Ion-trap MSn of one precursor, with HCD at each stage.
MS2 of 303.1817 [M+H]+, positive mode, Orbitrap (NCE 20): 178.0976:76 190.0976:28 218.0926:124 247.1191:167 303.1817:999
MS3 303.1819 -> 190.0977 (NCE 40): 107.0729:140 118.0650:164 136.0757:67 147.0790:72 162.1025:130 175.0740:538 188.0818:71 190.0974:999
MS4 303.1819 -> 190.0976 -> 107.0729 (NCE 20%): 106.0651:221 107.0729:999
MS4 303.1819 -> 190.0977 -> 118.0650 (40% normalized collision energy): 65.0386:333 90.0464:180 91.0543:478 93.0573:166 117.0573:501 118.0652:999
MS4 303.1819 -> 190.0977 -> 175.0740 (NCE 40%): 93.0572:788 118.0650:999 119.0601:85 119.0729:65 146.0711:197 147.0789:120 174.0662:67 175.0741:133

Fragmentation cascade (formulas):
C16H23N4O2+ -(C6H11NO)-> C10H12N3O+ -(C3H3N2O)-> C7H9N+
C16H23N4O2+ -(C6H11NO)-> C10H12N3O+ -(CH3)-> C9H9N3O+
Formula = C16H22N4O2
Smiles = C1CC(C)(C)N1C(=O)COc1nn(C)c2nc(C)cc(C)c12
